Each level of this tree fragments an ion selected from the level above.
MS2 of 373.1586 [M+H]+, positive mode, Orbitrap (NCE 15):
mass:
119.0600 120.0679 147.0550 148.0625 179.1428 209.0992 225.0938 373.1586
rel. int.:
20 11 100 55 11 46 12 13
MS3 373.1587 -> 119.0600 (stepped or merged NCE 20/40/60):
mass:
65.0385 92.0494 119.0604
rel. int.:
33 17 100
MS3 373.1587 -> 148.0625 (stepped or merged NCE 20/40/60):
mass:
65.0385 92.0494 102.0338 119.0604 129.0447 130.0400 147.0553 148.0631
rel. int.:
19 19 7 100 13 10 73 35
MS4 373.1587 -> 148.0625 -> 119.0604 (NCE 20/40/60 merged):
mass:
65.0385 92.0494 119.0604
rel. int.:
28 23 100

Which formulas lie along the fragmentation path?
C20H25N2O3S+ -(C13H18O3S)-> C7H7N2+
C20H25N2O3S+ -(C12H17O2S)-> C8H8N2O+ -(CHO)-> C7H7N2+
- Proposed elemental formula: C20H24N2O3S
- What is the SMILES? Cc1cc(C(C)(C)C)cc(C)c1S(=O)(=O)N1CC(=O)Nc2ccccc21
